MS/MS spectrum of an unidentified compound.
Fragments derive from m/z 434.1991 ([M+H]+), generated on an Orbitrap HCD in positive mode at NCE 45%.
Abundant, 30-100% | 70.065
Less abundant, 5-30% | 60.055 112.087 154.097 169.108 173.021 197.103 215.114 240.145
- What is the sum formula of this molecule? C15H27N7O8
- Which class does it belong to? Amino acids, peptides, and analogues
- Resolved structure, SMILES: C(N)(N)=NCCCC(N)C(=O)NCC(=O)NC(CC(=O)O)C(=O)NC(CO)C(=O)O
- Best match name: Arg-gly-asp-ser
